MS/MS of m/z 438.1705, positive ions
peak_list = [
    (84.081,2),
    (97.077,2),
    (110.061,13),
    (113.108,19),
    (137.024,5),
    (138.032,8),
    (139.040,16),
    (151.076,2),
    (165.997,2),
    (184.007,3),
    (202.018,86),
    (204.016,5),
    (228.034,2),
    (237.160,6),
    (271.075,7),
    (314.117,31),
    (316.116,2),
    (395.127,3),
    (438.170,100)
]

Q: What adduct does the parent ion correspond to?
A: [M+H]+
Q: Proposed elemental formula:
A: C20H27N3O6S
Q: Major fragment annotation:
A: 314.117 C13H20N3O4S+; 202.018 C7H8NO4S+; 113.108 C6H13N2+
Q: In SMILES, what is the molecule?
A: c1ccc(OCCN2CCN(C(=O)c3c(C)oc(C)c3S(N)(=O)=O)CC2)cc1OC
Q: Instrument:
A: Bruker timsTOF Pro 2
Q: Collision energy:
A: stepped 20/40/60 eV
Q: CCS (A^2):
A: 198.0
